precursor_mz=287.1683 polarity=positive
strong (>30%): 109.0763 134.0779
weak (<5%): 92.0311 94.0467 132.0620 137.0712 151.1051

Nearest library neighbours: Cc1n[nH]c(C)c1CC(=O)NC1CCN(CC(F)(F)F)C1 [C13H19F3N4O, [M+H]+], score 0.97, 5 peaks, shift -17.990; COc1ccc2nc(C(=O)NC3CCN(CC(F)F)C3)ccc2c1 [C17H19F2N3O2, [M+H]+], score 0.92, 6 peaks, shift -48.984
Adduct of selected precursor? [M+H]+
Formula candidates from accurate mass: C13H20F2N4O (+1.8 ppm), C10H21F3N4O2 (-2.2 ppm), C12H24F2O5 (+6.4 ppm); 11 CHNOPSFCl formulas within 10 ppm
State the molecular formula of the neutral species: C13H20F2N4O
Ion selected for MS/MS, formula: C13H21F2N4O+
Suggested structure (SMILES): Cc1n[nH]c(C)c1CC(=O)NC1CCN(CC(F)F)C1
MS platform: Bruker timsTOF Pro 2
CE: 40 eV
Collision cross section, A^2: 166.6
